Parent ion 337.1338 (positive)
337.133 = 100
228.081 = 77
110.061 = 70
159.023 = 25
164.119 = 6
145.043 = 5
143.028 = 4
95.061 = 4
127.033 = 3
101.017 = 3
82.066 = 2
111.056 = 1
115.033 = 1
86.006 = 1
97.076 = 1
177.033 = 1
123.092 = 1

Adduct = [M+H]+
Neutral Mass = 336.1256
Formula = C15H20N4O3S
Groups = sulfonamide; pyridine; pyrrolidine; imidazole
Smiles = Cc1ncccc1OC1CCN(S(=O)(=O)c2cn(C)c(C)n2)C1
Instrument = Bruker timsTOF Pro 2
Collision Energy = stepped 20/40/60 eV
Ccs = 176.8
